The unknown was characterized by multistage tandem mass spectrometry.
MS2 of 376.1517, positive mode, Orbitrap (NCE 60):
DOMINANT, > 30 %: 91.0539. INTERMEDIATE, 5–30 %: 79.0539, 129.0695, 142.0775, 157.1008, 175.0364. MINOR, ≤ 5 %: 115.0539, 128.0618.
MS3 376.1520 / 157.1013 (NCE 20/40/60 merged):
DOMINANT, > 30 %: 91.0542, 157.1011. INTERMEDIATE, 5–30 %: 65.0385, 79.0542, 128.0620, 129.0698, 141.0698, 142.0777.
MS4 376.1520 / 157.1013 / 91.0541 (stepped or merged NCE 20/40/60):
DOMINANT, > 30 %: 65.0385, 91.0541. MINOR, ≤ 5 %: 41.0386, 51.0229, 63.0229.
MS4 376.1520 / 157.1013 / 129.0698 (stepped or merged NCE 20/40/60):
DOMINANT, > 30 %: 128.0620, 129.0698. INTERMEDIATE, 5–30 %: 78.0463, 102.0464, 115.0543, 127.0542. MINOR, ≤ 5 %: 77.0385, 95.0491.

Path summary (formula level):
C21H21F3NO2+, minus C9H8F3NO2 gives C12H13+, minus C5H6 gives C7H7+
C21H21F3NO2+, minus C9H8F3NO2 gives C12H13+, minus C2H4 gives C10H9+
ADDUCT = [M+H-H2O]+
FORMULA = C21H22F3NO3
SMILES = C1(O)(c2ccccc2)CCC(NC(=O)Cc2ccc(OC(F)(F)F)cc2)CC1
